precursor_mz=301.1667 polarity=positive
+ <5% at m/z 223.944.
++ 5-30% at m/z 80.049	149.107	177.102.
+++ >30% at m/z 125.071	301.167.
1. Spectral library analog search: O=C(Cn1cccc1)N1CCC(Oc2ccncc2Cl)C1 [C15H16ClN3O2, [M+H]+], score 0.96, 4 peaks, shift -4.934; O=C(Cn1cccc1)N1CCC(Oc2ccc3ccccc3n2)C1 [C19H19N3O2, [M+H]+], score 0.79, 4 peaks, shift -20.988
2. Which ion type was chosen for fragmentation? [M+H]+
3. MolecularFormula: C16H20N4O2
4. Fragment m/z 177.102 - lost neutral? C6H8N2O
5. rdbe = 9
6. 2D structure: Cc1cc(OC2CCN(C(=O)Cn3cccc3)C2)nc(C)n1
7. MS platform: Orbitrap ID-X
8. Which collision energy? 15% (normalized)
